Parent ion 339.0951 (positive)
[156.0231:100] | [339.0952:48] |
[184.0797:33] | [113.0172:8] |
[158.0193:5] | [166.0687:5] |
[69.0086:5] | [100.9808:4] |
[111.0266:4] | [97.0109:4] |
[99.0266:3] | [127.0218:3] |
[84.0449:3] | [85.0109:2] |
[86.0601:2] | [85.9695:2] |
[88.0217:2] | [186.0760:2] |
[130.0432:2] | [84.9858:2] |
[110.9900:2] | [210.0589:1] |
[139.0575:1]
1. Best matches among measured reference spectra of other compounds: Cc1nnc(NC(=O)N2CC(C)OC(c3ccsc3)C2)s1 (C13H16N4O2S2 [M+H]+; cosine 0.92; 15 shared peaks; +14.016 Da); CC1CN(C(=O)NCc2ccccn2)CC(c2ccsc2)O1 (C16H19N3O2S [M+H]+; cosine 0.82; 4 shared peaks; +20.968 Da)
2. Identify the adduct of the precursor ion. [M+H]+
3. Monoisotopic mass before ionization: 338.0871
4. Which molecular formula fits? C14H18N4O2S2
5. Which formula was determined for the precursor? C14H19N4O2S2+
6. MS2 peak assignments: 184.0797 C9H14NOS+, 166.0687 C9H12NS+, 156.0231 C5H6N3OS+, 113.0172 C4H5N2S+, 111.0266 C6H7S+, 99.0266 C5H7S+, 97.0109 C5H5S+, 69.0086 C2HN2O+
7. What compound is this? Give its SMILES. CCc1nnc(NC(=O)N2CC(C)OC(c3ccsc3)C2)s1
8. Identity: N-(5-ethyl-1,3,4-thiadiazol-2-yl)-2-methyl-6-(thiophen-3-yl)morpholine-4-carboxamide
9. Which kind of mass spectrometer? Bruker timsTOF Pro 2
10. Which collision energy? 20/40/60 eV combined
11. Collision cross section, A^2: 179.7
